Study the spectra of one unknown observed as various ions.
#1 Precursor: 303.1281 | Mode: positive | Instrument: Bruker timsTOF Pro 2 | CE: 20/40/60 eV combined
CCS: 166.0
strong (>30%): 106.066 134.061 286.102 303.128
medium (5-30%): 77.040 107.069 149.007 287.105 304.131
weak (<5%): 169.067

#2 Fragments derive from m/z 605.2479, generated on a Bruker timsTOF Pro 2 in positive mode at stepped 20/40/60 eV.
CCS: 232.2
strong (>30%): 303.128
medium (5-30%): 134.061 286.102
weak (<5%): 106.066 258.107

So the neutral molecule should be 302.1208 from 303.1281 as [M+H]+, 302.1203 from 605.2479 as [2M+H]+.
Question: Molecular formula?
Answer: C15H18N4OS
Question: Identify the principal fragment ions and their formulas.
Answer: from the [M+H]+ precursor, 286.102 C15H16N3OS+, 149.007 C8H5OS+, 134.061 C8H8NO+, 106.066 C7H8N+, 77.040 C6H5+
Question: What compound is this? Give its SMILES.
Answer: c1(CSc2nnc3n2CCCCC3)ccc(C(N)=O)cc1
